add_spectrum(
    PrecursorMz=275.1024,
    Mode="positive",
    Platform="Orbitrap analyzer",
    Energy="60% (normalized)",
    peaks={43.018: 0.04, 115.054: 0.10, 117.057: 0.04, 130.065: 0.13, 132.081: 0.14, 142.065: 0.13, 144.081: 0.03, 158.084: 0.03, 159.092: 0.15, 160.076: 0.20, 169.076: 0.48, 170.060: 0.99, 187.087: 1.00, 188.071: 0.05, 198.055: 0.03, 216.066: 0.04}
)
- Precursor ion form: [M+H]+
- Molecular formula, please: C14H14N2O4
- Structure, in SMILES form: CC(=O)NC(Cc1c[nH]c2ccccc(=O)c12)C(=O)O
